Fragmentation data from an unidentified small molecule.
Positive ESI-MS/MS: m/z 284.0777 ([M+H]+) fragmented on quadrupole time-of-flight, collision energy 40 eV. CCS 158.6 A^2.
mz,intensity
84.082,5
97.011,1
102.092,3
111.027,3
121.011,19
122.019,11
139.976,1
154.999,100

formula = C13H17NO2S2
smiles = O=C(C1SCCc2sccc21)N1CCCC(O)C1
